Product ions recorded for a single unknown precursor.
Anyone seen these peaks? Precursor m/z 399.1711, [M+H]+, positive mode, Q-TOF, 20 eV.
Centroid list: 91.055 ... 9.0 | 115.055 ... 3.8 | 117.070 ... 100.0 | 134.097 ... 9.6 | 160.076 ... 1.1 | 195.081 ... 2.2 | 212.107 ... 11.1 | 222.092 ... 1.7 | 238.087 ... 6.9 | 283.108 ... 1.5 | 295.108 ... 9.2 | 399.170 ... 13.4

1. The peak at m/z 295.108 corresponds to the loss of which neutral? C8H8
2. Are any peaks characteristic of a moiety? 91.055 = benzyl/tropylium
3. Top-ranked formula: C25H22N2O3
4. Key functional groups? amide; benzene ring
5. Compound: N-({bicyclo[4.2.0]octa-1,3,5-trien-7-yl}methyl)-N'-[3-(2,3-dihydro-1-benzofuran-5-yl)phenyl]ethanediamide
6. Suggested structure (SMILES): O=C(NCC1Cc2ccccc21)C(=O)Nc1cccc(-c2ccc3c(c2)CCO3)c1
